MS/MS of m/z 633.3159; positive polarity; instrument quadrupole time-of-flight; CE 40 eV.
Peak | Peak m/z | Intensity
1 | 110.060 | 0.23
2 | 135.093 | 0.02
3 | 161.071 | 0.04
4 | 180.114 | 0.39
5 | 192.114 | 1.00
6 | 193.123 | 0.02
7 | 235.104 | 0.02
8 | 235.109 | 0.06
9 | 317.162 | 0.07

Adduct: [2M+H]+
Formula: C16H20N4O3
Smiles: Cc1ccoc1C(=O)NCC1CC(=O)N(C)C1c1cnn(C)c1
